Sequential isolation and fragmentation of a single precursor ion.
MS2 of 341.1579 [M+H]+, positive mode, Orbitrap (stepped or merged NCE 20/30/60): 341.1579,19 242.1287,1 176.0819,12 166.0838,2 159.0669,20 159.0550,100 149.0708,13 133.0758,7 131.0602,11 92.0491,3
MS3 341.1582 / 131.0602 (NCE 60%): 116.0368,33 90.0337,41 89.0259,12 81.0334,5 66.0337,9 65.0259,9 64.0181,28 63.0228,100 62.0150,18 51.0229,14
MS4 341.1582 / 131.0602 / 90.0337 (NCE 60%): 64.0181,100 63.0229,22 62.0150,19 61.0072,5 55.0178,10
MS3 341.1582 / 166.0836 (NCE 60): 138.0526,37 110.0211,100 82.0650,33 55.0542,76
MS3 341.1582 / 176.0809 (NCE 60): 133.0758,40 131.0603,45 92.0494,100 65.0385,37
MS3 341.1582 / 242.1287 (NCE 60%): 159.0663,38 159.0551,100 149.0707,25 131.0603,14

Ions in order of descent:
C16H20F3N4O+, minus C8H13F3N2O gives C8H7N2+, minus C2H3N gives C6H4N+
C16H20F3N4O+, minus C9H9N3O gives C7H11F3N+
C16H20F3N4O+, minus C7H10F3N gives C9H10N3O+
C16H20F3N4O+, minus C2H4F3N gives C14H16N3O+
{"formula": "C16H19F3N4O", "smiles": "Cn1cnc2cc(C(=O)NC3CCN(CC(F)(F)F)CC3)ccc21"}
